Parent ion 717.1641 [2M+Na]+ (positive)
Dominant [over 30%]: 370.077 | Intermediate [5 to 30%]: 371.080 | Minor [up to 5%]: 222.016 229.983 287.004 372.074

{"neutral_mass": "347.0875", "formula": "C15H17N5OS2", "rdbe": "10", "groups": "thioether, thiazole, pyrimidine", "smiles": "CC(C)(C)c1nnc(CSCc2csc(-c3ncccn3)n2)o1", "instrument": "Bruker timsTOF Pro 2", "collision_energy": "60 eV", "ccs": "248.0"}
